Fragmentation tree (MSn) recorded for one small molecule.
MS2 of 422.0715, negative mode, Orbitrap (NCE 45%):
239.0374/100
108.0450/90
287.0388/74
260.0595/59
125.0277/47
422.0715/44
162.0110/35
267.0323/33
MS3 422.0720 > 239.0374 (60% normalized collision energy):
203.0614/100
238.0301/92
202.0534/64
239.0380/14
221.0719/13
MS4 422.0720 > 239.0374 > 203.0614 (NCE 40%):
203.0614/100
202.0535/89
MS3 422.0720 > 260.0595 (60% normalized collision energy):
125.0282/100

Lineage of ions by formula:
C22H14ClFN3O3- -(C8H6FNO3)-> C14H8ClN2- -(ClH)-> C14H7N2-
1. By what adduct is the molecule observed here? [M-H]-
2. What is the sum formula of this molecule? C22H15ClFN3O3
3. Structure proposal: Cc1ccc(C(=O)Nc2ccc(Oc3ccnc4cc(Cl)ccc34)c(F)c2)c(=O)[nH]1
